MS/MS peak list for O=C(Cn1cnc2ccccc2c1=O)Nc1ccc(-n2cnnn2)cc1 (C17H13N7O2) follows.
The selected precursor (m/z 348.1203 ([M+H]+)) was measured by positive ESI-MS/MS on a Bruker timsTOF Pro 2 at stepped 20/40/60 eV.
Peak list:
strong (>30%): 147.0561 [C8H7N2O+] 159.0561 [C9H7N2O+]
medium (5-30%): 104.0501 [C7H6N+] 105.0561 [C7H7N+] 129.0455 [C8H5N2+] 133.0529 187.0509 [C10H7N2O2+] 320.1150
